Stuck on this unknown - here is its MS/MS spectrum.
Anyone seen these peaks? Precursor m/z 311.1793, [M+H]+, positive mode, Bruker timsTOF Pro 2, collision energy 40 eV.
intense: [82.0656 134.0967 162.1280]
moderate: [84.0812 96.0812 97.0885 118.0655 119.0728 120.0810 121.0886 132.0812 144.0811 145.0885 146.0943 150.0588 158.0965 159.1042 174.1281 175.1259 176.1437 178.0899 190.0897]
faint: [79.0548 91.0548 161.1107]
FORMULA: C16H26N2O2S
GROUPS: tertiary amine; aniline nitrogen; benzene ring
SMILES: CN1CC(CC)N(CCS(=O)(=O)CC)Cc2ccccc21
